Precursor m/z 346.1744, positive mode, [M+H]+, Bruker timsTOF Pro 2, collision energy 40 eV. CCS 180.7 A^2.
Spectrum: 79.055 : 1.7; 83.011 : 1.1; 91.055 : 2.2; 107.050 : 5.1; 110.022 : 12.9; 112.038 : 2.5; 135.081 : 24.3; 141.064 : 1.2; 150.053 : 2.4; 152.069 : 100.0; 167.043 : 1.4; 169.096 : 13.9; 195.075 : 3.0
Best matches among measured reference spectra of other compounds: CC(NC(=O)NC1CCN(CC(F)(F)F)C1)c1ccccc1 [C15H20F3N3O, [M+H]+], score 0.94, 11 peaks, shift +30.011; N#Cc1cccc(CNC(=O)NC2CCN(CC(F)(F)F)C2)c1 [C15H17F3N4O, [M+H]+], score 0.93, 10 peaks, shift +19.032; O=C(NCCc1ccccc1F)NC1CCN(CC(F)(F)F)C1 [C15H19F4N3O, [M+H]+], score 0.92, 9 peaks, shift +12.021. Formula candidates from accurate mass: C16H22F3N3O2 (+2.1 ppm), C14H27F3NO3P (-2.7 ppm), C14H19N9O2 (+2.8 ppm), C21H22F3N (-9.6 ppm); 48 CHNOPSFCl formulas within 10 ppm. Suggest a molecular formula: C16H22F3N3O2. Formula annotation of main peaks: 195.075 C7H10F3N2O+, 169.096 C6H12F3N2+, 152.069 C6H9F3N+, 110.022 C3H3F3N+. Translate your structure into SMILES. CCOc1cccc(CNC(=O)NC2CCN(CC(F)(F)F)C2)c1. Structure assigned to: 1-[(3-ethoxyphenyl)methyl]-3-[1-(2,2,2-trifluoroethyl)pyrrolidin-3-yl]urea.
